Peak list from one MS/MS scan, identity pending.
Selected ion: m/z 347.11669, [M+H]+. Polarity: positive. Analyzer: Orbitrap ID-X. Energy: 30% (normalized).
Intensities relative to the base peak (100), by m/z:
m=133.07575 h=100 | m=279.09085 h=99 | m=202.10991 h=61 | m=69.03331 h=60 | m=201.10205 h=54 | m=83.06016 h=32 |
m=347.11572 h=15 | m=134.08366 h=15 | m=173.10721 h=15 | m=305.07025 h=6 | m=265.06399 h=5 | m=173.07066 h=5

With [M+H]+ as the ion type, we get M = 347.11669 - 1.0073 = 346.1094.
Elemental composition C16H18N4O3S (-1.6 ppm, RDBE 10), picked from 43 formulas within 5 ppm.
With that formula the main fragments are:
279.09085 C12H15N4O2S+, loss of C4H4O
202.10991 C12H14N2O+, loss of C4H5N2O2S
201.10205 C12H13N2O+, loss of C4H6N2O2S
134.08366 C8H10N2+, loss of C8H9N2O3S
133.07575 C8H9N2+, loss of C8H10N2O3S
83.06016 C4H7N2+, loss of C12H12N2O3S
69.03331 C4H5O+, loss of C12H14N4O2S
Cleavage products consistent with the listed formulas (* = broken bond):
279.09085 *N1CCc2ccc(NS(=O)(=O)c3cnn(C)c3)cc21
202.10991 *Nc1ccc2c(c1)N(C(=O)C1CC1)CC2
201.10205 *Nc1ccc2c(c1)N(C(=O)C1CC1)CC2
134.08366 *Nc1ccc2c(c1)N(*)CC2
What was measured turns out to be Cn1cc(S(=O)(=O)Nc2ccc3c(c2)N(C(=O)C2CC2)CC3)cn1, i.e. C16H18N4O3S.
